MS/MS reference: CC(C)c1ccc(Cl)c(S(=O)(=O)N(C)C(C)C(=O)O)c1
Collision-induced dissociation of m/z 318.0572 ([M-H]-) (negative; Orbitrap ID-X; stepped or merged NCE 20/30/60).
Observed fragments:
63.962 48 O2S-
64.970 91 HO2S-
98.931 101
153.048 37 C9H10Cl-
217.010 999 C9H10ClO2S-
246.036 427 C10H13ClNO2S-
318.057 522 C13H17ClNO4S-
